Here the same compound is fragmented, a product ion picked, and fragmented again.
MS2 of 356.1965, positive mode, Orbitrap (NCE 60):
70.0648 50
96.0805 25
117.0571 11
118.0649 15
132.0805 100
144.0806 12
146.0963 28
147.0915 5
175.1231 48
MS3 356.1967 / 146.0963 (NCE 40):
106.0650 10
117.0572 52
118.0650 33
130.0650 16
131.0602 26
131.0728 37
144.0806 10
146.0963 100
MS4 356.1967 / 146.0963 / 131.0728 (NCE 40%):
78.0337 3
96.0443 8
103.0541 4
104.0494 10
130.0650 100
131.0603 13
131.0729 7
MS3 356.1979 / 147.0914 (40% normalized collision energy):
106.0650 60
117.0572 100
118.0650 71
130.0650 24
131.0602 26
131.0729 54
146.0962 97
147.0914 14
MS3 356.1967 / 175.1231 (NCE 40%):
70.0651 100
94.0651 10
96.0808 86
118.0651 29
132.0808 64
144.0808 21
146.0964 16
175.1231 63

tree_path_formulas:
C20H26N3O3+, minus C10H14N2O3 gives C10H12N+, minus CH3 gives C9H9N+
C20H26N3O3+, minus C11H15NO3 gives C9H11N2+
C20H26N3O3+, minus C9H11NO3 gives C11H15N2+
Adduct	[M+H]+
Formula	C20H25N3O3
Smiles	COc1ccc(NC(=O)CN2CCC(c3ccccn3)CC2)cc1OC
